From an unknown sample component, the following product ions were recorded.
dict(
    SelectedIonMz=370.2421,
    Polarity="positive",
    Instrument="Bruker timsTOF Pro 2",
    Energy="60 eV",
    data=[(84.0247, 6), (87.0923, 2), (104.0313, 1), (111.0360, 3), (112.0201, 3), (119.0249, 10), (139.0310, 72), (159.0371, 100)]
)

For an [M+H]+ ion, the uncharged species has mass 370.2421 - 1.0073 = 369.2348 Da.
Of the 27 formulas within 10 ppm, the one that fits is C18H29F2N5O (+2.2 ppm, RDBE 6).
Going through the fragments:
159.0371 C6H5F2N2O+, loss of C12H25N3
139.0310 C6H4FN2O+, loss of C12H26FN3
119.0249 C6H3N2O+, loss of C12H27F2N3
Candidate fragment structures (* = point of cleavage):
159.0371 *C(=O)c1ccnn1CC(F)F
Annotation: C1CC(N2CCN(C(C)C)CC2)CCN1C(=O)c1ccnn1CC(F)F, C18H29F2N5O
